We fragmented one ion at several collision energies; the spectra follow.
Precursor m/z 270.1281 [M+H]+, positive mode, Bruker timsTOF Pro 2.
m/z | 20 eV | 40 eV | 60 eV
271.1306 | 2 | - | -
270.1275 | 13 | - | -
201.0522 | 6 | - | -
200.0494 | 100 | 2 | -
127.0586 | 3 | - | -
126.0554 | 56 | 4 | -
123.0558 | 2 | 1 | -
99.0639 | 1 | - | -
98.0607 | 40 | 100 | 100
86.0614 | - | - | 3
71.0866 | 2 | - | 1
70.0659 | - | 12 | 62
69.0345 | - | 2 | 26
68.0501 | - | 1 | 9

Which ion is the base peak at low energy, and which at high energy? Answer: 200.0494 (C7H10N3O2S+) and 98.0607 (C5H8NO+), respectively.
What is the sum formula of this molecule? C12H19N3O2S. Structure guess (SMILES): CC(C)C(C)Sc1nnc(CN2CCCC2=O)o1. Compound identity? 1-({5-[(3-methylbutan-2-yl)sulfanyl]-1,3,4-oxadiazol-2-yl}methyl)pyrrolidin-2-one.
